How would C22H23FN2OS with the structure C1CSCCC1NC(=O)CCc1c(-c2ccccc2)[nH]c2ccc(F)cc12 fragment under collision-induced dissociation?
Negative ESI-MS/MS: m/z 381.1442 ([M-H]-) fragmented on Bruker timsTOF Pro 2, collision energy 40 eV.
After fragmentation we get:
112.077,100.0  116.053,3.8
158.064,9.1  381.145,12.8
CCS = 186.6
